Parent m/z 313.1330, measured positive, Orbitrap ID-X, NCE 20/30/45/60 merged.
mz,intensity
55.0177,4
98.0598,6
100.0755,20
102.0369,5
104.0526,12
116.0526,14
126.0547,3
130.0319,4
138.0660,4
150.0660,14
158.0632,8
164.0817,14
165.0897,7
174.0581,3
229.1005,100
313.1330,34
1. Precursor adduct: [M+H]+
2. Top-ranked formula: C13H20N4O3S
3. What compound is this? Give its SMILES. Cc1nnc(CN2CCOC(C(=O)N3CCSCC3)C2)o1
